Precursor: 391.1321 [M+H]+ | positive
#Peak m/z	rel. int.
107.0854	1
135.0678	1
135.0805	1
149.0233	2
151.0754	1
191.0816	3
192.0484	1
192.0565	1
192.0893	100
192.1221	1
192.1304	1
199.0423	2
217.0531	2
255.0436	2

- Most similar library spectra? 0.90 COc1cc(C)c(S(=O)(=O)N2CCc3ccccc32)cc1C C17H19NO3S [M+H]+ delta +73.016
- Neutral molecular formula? C19H22N2O5S
- Does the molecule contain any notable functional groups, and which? lactam, methoxy, aniline nitrogen, sulfonamide, benzene ring
- Structure, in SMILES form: COc1cc(C)c(C)cc1S(=O)(=O)Nc1ccc2c(c1)C(=O)N(C)CCO2
- Which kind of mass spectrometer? Orbitrap ID-X
- Energy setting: NCE 30
